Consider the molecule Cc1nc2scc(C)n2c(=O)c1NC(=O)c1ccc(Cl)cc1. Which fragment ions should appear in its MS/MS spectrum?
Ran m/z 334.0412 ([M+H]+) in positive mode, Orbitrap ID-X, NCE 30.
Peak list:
138.994 0.670 C7H4ClO+
151.032 0.057 C7H7N2S+
153.048 0.247 C7H9N2S+
290.051 0.035 C14H13ClN3S+
316.030 1.000 C15H11ClN3OS+
334.041 0.042 C15H13ClN3O2S+
